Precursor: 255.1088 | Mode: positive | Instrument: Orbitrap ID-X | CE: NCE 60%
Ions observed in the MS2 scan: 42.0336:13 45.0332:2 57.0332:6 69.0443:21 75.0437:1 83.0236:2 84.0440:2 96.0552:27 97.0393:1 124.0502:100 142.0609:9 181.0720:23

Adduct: [M+H]+
Fragments: 181.0720 C7H9N4O2+; 57.0332 C3H5O+
Formula: C10H14N4O4
Class: Imidazopyrimidines / Purines and purine derivatives
Groups: alcohol, imidazole, pyrimidine
Smiles: Cn1c(=O)c2c(ncn2CC(O)CO)n(C)c1=O
Name: dyphylline
Main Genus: Haplophyllum
